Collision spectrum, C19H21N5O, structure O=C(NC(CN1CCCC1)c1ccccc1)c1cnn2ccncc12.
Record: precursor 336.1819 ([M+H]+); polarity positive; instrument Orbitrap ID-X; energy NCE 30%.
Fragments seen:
#  m/e  Height  ion
1  146.0346  1000  C7H4N3O+
2  265.1085  942  C15H13N4O+
3  174.1275  586  C12H16N+
